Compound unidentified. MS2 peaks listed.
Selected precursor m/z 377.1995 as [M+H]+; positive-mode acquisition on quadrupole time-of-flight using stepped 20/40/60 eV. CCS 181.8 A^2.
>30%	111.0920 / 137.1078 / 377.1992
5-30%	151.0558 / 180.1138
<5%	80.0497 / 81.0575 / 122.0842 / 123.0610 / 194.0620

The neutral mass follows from [M+H]+ as 377.1995 - 1.0073 = 376.1922 Da.
67 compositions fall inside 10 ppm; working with C19H25FN4O3 (+3.1 ppm; RDBE 9).
Fragment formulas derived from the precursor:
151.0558 C9H8FO+, loss of C10H18N4O2
137.1078 C8H13N2+, loss of C11H13FN2O3
111.0920 C6H11N2+, loss of C13H15FN2O3
Fragment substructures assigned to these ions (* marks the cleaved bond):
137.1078 *C(C)c1c(C)nn(C)c1C
111.0920 *c1c(C)nn(C)c1C
ID: Cc1nn(C)c(C)c1C(C)NC(=O)NCCc1cc(F)cc2c1OCOC2  FORMULA: C19H25FN4O3
